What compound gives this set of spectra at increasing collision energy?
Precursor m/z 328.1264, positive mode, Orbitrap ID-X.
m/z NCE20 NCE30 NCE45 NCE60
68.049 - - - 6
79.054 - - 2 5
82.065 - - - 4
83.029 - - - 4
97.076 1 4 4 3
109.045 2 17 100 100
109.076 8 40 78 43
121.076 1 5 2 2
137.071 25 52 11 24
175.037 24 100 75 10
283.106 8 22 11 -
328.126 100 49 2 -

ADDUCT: [M+H]+
FRAGMENTS: 175.037 C8H6F3O+, 137.071 C7H9N2O+, 109.076 C6H9N2+
FORMULA: C15H16F3N3O2
SMILES: Cc1cc(C)n(CC(=O)NCc2ccccc2OC(F)(F)F)n1
